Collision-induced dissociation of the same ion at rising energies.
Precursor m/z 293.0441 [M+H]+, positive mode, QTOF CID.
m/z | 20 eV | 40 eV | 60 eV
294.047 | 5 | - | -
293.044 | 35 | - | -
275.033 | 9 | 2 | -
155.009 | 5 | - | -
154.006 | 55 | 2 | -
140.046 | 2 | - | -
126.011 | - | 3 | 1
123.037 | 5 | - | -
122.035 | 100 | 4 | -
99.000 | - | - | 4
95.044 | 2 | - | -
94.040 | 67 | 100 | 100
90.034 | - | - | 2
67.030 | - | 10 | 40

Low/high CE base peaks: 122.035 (C5H4N3O+) / 94.040 (C4H4N3+).
- Main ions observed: 154.006 C7H5ClNO+; 122.035 C5H4N3O+; 94.040 C4H4N3+
- Best-fit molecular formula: C12H9ClN4O3
- Please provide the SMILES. O=C(O)c1cc(Cl)cc(NC(=O)c2nccnc2N)c1
